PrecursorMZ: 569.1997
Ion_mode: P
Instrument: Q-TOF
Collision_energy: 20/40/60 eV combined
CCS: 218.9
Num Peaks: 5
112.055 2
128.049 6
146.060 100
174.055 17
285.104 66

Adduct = [2M+H]+
Formula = C16H13FN2O2
Fragments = 285.104 C16H14FN2O2+; 174.055 C10H8NO2+; 146.060 C9H8NO+; 128.049 C9H6N+
Groups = amide, lactam, benzene ring, aryl fluoride
Smiles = c1(NC(=O)C2CC(=O)Nc3ccccc32)ccccc1F
